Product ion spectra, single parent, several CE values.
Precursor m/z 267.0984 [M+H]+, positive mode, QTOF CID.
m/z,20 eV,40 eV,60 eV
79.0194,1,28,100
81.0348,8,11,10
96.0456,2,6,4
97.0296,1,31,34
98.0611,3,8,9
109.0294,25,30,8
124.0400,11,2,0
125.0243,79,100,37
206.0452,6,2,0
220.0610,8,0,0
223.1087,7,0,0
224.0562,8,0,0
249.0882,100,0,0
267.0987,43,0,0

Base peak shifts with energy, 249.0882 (C12H13N2O4+) first, then 79.0194 (C5H3O+) at the top of the ramp.
{"fragments": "249.0882 C12H13N2O4+; 125.0243 C6H5O3+; 124.0400 C6H6NO2+; 109.0294 C6H5O2+; 97.0296 C5H5O2+; 81.0348 C5H5O+; 79.0194 C5H3O+", "formula": "C12H14N2O5", "smiles": "CN1CC(C(=O)NCc2ccc(C(=O)O)o2)CC1=O", "name": "5-{[(1-methyl-5-oxopyrrolidin-3-yl)formamido]methyl}furan-2-carboxylic acid"}
